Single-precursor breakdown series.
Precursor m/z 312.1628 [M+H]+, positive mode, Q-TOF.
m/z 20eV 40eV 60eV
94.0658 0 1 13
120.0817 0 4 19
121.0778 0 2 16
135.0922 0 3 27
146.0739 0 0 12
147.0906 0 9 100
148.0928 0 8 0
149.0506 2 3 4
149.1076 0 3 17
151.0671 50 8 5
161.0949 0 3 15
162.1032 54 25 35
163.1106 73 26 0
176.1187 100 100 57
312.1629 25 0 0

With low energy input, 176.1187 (C10H14N3+) is the prominent product ion; with high energy input, 147.0906 (C9H11N2+) is.
FRAGMENTS	176.1187 C10H14N3+, 163.1106 C9H13N3+, 162.1032 C9H12N3+, 161.0949 C9H11N3+, 151.0671 C8H8FN2+, 149.1076 C9H13N2+, 147.0906 C9H11N2+, 135.0922 C8H11N2+
FORMULA	C17H18FN5
SMILES	CCc1ncc2c(n1)CN(Cc1nc3c(F)cccc3[nH]1)CC2
